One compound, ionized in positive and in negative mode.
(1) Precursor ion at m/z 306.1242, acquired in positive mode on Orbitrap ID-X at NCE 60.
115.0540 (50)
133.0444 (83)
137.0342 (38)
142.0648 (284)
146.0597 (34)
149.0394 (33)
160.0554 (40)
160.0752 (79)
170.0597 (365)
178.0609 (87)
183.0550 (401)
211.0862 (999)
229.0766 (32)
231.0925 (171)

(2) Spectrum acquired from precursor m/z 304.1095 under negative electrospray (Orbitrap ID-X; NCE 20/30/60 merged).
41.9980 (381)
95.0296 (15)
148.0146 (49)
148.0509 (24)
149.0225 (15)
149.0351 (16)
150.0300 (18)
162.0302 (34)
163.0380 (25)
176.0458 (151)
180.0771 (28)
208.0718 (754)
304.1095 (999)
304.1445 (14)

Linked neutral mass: 305.1169 from 306.1242 as [M+H]+, 305.1168 from 304.1095 as [M-H]-
Write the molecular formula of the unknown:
C15H16FN3O3
Product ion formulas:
from the [M+H]+ precursor, 231.0925 C13H12FN2O+; 211.0862 C13H11N2O+; 183.0550 C11H7N2O+; 170.0597 C11H8NO+; 142.0648 C10H8N+
Proposed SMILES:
COCCN1CC2=C(C1=O)C(c1ccccc1F)NC(=O)N2
